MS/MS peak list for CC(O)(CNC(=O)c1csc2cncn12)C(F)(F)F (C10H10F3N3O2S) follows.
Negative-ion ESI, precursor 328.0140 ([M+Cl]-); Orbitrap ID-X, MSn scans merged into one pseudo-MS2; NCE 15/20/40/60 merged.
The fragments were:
41.9983 18%
57.9755 18%
65.0144 8%
68.9956 25%
70.0296 10%
95.9914 7%
98.0247 35%
123.0022 91%
168.0276 41%
222.0340 70%
292.0371 100%
328.0142 7%
